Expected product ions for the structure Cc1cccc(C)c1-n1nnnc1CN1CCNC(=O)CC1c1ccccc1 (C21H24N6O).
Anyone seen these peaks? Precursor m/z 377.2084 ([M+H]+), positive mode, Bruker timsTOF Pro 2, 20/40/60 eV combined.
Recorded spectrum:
```
131.0498/100.0 = C9H7O+
174.0920/86.9 = C11H12NO+
203.1187/57.2 = C12H15N2O+
103.0549/44.6 = C8H7+
99.0561/17.1 = C4H7N2O+
77.0395/5.4 = C6H5+
161.1080/4.6 = C10H13N2+
159.0924/4.0 = C10H11N2+
185.1082/3.4 = C12H13N2+
130.0658/2.2 = C9H8N+
```
